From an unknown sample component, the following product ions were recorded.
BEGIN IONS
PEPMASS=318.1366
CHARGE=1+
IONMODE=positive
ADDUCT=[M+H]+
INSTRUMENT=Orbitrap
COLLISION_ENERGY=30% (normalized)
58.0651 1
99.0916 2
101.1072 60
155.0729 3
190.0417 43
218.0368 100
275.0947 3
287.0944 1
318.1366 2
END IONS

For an [M+H]+ ion, the uncharged species has mass 318.1366 - 1.0073 = 317.1293 Da.
Accurate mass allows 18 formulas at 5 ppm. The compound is C17H20ClN3O (-0.5 ppm, 9 rings plus double bonds).
So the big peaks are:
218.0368 C12H9ClNO+, loss of C5H12N2
190.0417 C11H9ClN+, loss of C6H12N2O
101.1072 C5H13N2+, loss of C12H8ClNO
Annotated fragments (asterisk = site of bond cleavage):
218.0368 *C(=O)Cc1cccn1-c1cccc(Cl)c1
190.0417 *Cc1cccn1-c1cccc(Cl)c1
101.1072 *N1CCN(C)CC1
On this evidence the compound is 2-[1-(3-CHLOROPHENYL)-1H-PYRROL-2-YL]-1-(4-METHYLPIPERAZIN-1-YL)ETHAN-1-ONE (C17H20ClN3O), SMILES n1(-c2cccc(Cl)c2)cccc1CC(=O)N1CCN(C)CC1.
